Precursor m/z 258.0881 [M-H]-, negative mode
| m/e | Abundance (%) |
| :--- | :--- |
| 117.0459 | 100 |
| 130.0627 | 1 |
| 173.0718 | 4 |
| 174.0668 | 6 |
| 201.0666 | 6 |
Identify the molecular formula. C13H13N3O3. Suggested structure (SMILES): Cc1nnc(-c2cccc(NC(=O)C3(O)CC3)c2)o1. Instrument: Bruker timsTOF Pro 2. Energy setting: 40 eV. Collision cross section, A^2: 164.4.
